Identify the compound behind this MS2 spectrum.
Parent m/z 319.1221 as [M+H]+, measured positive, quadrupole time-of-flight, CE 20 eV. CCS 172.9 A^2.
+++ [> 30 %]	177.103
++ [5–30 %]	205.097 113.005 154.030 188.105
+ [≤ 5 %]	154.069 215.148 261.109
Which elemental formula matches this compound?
C15H18N4O2S
Structure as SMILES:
CCc1nnsc1C(=O)N1CCN(c2ccccc2O)CC1
